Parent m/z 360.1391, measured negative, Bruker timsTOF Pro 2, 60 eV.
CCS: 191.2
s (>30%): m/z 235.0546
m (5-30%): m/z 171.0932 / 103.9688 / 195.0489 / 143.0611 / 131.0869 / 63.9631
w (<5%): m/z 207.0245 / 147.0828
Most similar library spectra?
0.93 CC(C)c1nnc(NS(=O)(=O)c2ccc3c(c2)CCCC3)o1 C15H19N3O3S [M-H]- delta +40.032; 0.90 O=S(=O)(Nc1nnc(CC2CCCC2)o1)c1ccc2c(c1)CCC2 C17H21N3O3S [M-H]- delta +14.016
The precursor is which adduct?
[M-H]-
Candidate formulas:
C18H23N3O3S (+1.0 ppm), C14H27F3NO2PS (+3.2 ppm), C15H21F2N3O5 (+4.0 ppm), C14H29ClFNO4S (-7.2 ppm), C12H23ClF3N5O2 (-7.9 ppm); 76 CHNOPSFCl formulas within 10 ppm
Molecular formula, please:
C18H23N3O3S
What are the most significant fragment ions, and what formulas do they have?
195.0489 C10H11O2S-, 131.0869 C10H11-, 63.9631 O2S-
Can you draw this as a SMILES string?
O=S(=O)(Nc1nnc(CC2CCCC2)o1)c1ccc2c(c1)CCCC2
